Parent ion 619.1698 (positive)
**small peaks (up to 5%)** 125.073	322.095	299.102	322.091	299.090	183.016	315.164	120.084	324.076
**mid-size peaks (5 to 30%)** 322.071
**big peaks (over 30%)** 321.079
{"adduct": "[2M+Na]+", "formula": "C12H15FN4O2S", "rdbe": "7", "smiles": "CC(C)c1nc(NS(=O)(=O)c2ccccc2F)n(C)n1", "instrument": "Bruker timsTOF Pro 2", "collision_energy": "60 eV", "ccs": "242.8"}
